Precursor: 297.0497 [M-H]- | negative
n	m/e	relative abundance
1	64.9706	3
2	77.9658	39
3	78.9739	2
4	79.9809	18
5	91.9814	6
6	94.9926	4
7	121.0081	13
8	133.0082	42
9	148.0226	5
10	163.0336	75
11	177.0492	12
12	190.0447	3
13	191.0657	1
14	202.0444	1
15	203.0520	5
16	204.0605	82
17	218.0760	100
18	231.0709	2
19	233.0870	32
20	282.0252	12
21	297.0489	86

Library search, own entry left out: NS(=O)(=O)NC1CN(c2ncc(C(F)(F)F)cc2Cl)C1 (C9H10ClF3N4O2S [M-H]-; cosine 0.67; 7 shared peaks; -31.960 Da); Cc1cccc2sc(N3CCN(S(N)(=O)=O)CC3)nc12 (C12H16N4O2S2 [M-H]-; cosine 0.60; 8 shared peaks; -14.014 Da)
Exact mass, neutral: 298.0558
Which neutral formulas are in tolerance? C11H14N4O2S2 (+3.9 ppm), C7H11F5N2O5 (-6.2 ppm), C14H16FO2PS (-7.7 ppm), C21H8F2 (-8.2 ppm), C10H13F3N2O3S (-9.8 ppm); 65 CHNOPSFCl formulas within 10 ppm
Which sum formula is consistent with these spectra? C11H14N4O2S2
Major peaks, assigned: 282.0252 C10H10N4O2S2-, 218.0760 C11H12N3S-, 204.0605 C10H10N3S-, 177.0492 C9H9N2S-, 163.0336 C8H7N2S-, 133.0082 C3H5N2O2S-, 79.9809 H2NO2S-, 77.9658 NO2S-
Annotation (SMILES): O=S(N)(=O)NC1CN(c2nc3c(C)cccc3s2)C1
Name: N-[1-(4-methyl-1,3-benzothiazol-2-yl)azetidin-3-yl]aminosulfonamide
Instrument: Bruker timsTOF Pro 2
Which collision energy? 20 eV
Collision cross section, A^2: 171.6
